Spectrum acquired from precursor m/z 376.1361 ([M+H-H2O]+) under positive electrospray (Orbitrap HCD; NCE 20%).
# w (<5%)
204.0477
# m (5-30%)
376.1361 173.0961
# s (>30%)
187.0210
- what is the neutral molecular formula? C23H23NO3S
- rdbe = 13
- Please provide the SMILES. COc1ccc2c(c1)CCCC2(O)CNC(=O)c1ccc(-c2ccsc2)cc1
